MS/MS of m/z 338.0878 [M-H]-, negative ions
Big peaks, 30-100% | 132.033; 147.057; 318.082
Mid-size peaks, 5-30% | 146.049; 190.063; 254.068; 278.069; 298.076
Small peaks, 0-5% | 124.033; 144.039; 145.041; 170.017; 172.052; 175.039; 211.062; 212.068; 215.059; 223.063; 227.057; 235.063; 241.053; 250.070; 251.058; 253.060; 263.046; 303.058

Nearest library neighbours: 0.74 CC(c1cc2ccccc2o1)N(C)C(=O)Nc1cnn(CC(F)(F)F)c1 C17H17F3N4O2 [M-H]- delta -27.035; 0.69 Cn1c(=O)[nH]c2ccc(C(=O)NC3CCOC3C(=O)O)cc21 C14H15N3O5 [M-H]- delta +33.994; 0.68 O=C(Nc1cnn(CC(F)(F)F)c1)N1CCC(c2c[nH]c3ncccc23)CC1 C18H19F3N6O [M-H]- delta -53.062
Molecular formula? C14H12F3N5O2
Precursor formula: C14H11F3N5O2-
Assigned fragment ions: 318.082 C14H10F2N5O2-, 298.076 C14H9FN5O2-, 278.069 C14H8N5O2-, 254.068 C12H8N5O2-, 190.063 C9H8N3O2-, 172.052 C9H6N3O-, 170.017 C6H2F2N3O-
Output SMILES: Cn1c(=O)[nH]c2cc(C(=O)Nc3ccn(CC(F)(F)F)n3)ccc21
Name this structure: 1-methyl-2-oxo-N-[1-(2,2,2-trifluoroethyl)-1H-pyrazol-3-yl]-2,3-dihydro-1H-1,3-benzodiazole-5-carboxamide
Instrument: Bruker timsTOF Pro 2
CE: 40 eV
CCS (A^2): 181.3
